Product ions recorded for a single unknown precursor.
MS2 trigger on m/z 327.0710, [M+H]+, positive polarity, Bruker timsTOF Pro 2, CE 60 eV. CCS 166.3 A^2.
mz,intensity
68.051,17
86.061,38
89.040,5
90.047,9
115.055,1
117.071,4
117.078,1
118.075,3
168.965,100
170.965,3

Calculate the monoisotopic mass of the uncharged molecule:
326.0630
Elemental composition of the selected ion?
C14H20BrN2O2+
Product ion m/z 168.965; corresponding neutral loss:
C7H14N2O2
Determine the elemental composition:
C14H19BrN2O2
Structure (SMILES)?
CC(Cc1ccccc1Br)NC(=O)C1CC(O)CN1
